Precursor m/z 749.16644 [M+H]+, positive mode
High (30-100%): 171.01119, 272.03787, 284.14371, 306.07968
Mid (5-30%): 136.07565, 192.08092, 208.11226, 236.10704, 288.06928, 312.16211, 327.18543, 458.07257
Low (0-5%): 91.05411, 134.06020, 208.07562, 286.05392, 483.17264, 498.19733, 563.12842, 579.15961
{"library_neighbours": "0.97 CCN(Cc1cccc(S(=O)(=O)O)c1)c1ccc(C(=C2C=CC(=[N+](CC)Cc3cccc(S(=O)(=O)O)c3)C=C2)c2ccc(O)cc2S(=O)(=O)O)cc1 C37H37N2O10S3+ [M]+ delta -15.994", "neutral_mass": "748.1583", "formula": "C37H36N2O9S3", "precursor_ion": "C37H37N2O9S3+", "diagnostic_ions": "91.05411 = benzyl/tropylium", "groups": "aniline nitrogen, sulfonic acid, benzene ring", "smiles": "CCN(Cc1cccc(S(=O)(=O)[O-])c1)c1ccc(C(=C2C=CC(=[N+](CC)Cc3cccc(S(=O)(=O)O)c3)C=C2)c2ccccc2S(=O)(=O)O)cc1", "name": "Brillant blue", "instrument": "Orbitrap ID-X", "collision_energy": "NCE 45%"}
